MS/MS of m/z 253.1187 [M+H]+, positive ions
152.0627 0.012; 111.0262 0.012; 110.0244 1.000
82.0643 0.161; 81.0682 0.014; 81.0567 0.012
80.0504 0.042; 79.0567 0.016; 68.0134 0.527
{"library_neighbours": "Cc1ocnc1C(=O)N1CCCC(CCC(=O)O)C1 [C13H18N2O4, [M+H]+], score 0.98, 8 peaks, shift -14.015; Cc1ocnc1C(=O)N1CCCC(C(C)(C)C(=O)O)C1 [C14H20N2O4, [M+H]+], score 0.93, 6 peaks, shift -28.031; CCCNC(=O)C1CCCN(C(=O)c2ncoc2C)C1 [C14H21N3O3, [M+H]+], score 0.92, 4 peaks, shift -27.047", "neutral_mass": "252.1110", "candidate_formulas": "C12H16N2O4 (+1.7 ppm), C10H21FN2S2 (-6.3 ppm), C12H19ClF2O (+8.6 ppm); 15 CHNOPSFCl formulas within 10 ppm", "formula": "C12H16N2O4", "fragments": "110.0244 C5H4NO2+; 82.0643 C5H8N+; 80.0504 C5H6N+; 68.0134 C3H2NO+", "smiles": "N1(C(=O)c2ncoc2C)CCC(CC(=O)O)CC1", "name": "2-[1-(5-methyl-1,3-oxazole-4-carbonyl)piperidin-4-yl]acetic acid", "instrument": "Bruker timsTOF Pro 2", "collision_energy": "60 eV", "ccs": "154.3"}
